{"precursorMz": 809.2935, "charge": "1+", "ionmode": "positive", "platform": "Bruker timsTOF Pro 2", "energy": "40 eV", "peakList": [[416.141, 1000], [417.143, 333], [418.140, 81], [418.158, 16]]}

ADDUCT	[2M+Na]+
FORMULA	C22H23N3O2S
